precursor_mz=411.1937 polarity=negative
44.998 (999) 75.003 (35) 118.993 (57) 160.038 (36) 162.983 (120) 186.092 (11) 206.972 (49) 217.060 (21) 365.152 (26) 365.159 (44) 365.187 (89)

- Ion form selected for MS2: [M+HCOO]-
- What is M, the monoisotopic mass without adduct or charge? 366.1943
- Possible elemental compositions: C15H32ClN4O2P (+1.0 ppm), C12H27FN8O2S (-1.8 ppm), C22H26N2O3 (+3.2 ppm); 27 CHNOPSFCl formulas within 5 ppm
- Formula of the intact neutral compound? C22H26N2O3
- Precursor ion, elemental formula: C23H27N2O5-
- Major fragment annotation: 365.187 C22H25N2O3-
- Suggested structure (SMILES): COCC1CCN(C(=O)c2ccc(C(=O)NCc3cccc(C)c3)cc2)C1
- MS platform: Orbitrap ID-X, MSn scans merged into one pseudo-MS2
- Energy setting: stepped or merged NCE 15/20/40/60
